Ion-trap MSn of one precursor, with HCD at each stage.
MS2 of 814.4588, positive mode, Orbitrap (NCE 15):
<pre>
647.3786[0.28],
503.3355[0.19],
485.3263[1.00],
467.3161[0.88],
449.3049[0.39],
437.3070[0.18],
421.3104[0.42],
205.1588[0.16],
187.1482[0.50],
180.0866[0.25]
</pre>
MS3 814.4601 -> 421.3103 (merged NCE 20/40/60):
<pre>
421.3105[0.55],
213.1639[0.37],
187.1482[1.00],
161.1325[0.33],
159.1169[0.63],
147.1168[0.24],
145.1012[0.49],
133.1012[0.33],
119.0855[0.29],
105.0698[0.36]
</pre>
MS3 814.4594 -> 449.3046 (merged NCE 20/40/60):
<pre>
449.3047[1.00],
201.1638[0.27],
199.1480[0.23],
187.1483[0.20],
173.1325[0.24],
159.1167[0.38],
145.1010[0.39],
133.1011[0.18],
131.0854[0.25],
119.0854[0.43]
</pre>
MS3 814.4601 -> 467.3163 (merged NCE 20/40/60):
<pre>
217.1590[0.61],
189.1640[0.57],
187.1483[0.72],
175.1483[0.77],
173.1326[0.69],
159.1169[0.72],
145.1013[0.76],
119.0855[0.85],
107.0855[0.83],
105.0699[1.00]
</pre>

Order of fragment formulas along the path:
C41H68NO15+ -(C12H27NO13)-> C29H41O2+
C41H68NO15+ -(C11H27NO12)-> C30H41O3+
C41H68NO15+ -(C11H25NO11)-> C30H43O4+
- Which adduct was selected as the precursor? [M+NH4]+
- Best-fit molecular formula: C41H64O15
- Can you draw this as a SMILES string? CC1(C=O)CCC2(C(=O)OC3OC(CO)C(O)C(O)C3O)CCC3(C)C(=CCC4C5(C)CC(O)C(OC6OCC(O)C(O)C6O)C(C)(CO)C5CCC43C)C2C1
